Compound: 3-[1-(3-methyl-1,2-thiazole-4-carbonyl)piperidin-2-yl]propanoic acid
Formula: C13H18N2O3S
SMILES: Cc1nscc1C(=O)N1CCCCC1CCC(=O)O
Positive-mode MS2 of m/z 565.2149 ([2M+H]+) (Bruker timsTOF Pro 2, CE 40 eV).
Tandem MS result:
98.0063:2[C4H4NS+] 126.0016:84[C5H4NOS+] 140.1078:20[C8H14NO+] 265.1005:13[C13H17N2O2S+] 283.1111:100[C13H19N2O3S+]
CCS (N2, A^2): 218.6
